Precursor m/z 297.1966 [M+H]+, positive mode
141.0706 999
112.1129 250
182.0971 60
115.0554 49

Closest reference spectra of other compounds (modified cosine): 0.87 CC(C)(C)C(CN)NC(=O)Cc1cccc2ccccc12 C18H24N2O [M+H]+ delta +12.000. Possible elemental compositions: C19H24N2O (+1.6 ppm), C9H22F2N8O (+2.9 ppm), C9H25FN8S (-4.6 ppm), C12H21FN8 (+6.8 ppm), C15H30ClFO2 (-8.5 ppm); 16 CHNOPSFCl formulas within 10 ppm. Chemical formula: C19H24N2O. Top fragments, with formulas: 182.0971 C13H12N+; 141.0706 C11H9+; 112.1129 C7H14N+. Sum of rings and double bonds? 9. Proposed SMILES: CC(N)C1CCCN(C(=O)Cc2cccc3ccccc23)C1. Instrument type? Bruker timsTOF Pro 2. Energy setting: 40 eV. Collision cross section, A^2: 165.1.
